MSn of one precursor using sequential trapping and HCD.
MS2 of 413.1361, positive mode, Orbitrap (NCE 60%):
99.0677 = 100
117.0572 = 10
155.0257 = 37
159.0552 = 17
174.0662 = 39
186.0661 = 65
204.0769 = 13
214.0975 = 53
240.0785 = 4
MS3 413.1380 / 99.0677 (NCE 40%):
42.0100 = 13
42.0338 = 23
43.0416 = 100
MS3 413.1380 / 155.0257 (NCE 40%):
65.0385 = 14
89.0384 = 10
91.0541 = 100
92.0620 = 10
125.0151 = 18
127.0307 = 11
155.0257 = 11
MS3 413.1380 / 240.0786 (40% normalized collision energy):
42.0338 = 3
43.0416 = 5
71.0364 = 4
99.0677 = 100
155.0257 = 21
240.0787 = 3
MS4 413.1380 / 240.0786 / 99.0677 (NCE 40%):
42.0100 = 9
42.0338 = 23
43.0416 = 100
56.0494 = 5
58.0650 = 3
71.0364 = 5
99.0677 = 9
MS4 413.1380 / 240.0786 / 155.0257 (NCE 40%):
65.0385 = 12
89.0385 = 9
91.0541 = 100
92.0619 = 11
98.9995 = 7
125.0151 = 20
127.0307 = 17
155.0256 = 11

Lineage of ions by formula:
C21H22ClN4O3+, minus C16H13ClN3O2 gives C5H9NO+
C21H22ClN4O3+, minus C13H14N4O2 gives C8H8ClO+
C21H22ClN4O3+, minus C9H7N3O gives C12H15ClNO2+, minus C7H6ClO gives C5H9NO+
C21H22ClN4O3+, minus C9H7N3O gives C12H15ClNO2+, minus C4H7NO gives C8H8ClO+
Adduct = [M+H]+
Formula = C21H21ClN4O3
Smiles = c1cc(=O)n(CCCNC(=O)COc2ccc(Cl)c(C)c2)nc1-c1ccncc1
